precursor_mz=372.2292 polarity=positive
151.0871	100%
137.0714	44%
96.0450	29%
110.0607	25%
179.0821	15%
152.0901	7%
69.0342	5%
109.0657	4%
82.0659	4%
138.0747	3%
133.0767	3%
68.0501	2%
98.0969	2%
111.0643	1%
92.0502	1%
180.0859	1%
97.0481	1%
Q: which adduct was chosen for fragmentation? [M+H]+
Exact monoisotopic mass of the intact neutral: 371.2209
Which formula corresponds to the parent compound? C21H29N3O3
Peak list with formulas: 179.0821 C9H11N2O2+, 151.0871 C8H11N2O+, 137.0714 C7H9N2O+, 110.0607 C6H8NO+, 96.0450 C5H6NO+
Which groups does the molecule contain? amide; furan; pyrimidine
Compound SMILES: c1(CC)ccc(C2CCCCCN2C(=O)CCc2c(C)nc(C)[nH]c2=O)o1
Instrument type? Bruker timsTOF Pro 2
Which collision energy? 60 eV
CCS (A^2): 195.0
